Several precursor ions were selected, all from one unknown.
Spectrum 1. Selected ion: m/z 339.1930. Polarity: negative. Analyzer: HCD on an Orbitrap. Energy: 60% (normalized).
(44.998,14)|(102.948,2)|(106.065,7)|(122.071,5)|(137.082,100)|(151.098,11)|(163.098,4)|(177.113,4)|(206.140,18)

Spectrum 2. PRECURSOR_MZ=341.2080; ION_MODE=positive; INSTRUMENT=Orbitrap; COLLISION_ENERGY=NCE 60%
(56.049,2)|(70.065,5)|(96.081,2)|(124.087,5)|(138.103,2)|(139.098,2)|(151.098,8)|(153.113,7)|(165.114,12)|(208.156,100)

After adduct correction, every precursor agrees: 340.2003 from 339.1930 as [M-H]-; 340.2007 from 341.2080 as [M+H]+.
Which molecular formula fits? C18H24N6O
Annotate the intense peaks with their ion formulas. from the [M+H]+ precursor, 208.156 C10H18N5+, 165.114 C8H13N4+, 153.113 C7H13N4+, 151.098 C7H11N4+, 124.087 C6H10N3+
SMILES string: N(C)(C)c1cc(N2CCN(C(=O)Nc3cccc(C)c3)CC2)cnn1
